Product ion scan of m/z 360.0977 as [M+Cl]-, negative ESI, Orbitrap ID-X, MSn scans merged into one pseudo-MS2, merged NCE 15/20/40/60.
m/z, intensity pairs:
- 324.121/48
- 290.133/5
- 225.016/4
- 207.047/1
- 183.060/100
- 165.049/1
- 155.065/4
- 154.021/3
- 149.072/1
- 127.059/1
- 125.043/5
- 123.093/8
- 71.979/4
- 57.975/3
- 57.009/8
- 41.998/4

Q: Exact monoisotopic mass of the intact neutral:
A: 325.1283
Q: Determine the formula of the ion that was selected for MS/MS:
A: C15H23ClN3OS2-
Q: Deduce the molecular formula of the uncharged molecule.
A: C15H23N3OS2
Q: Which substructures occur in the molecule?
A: amide; thiophene
Q: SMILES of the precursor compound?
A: CCc1c(C(=O)NNC(=S)NC2CCCCC2)csc1C
